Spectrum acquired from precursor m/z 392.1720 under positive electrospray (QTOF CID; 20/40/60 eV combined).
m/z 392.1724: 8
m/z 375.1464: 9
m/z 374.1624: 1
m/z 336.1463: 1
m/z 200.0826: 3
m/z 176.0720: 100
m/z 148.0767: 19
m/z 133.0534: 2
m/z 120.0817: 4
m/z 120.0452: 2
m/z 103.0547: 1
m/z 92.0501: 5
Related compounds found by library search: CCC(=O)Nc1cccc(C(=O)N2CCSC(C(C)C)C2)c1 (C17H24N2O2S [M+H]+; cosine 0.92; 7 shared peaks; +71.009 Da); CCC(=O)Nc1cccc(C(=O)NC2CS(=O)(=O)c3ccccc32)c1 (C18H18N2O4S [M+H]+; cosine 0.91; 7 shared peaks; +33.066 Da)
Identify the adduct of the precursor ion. [M+H]+
Which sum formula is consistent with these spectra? C21H21N5O3
Main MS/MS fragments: 375.1464 C21H19N4O3+; 176.0720 C10H10NO2+; 148.0767 C9H10NO+; 120.0817 C8H10N+; 92.0501 C6H6N+
Key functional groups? amide; benzene ring; pyrazole
Structure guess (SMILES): CCC(=O)Nc1cccc(C(=O)Nc2cc(C(N)=O)ccc2-n2cc(C)cn2)c1
Compound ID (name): 4-(4-methyl-1H-pyrazol-1-yl)-3-(3-propanamidobenzamido)benzamide
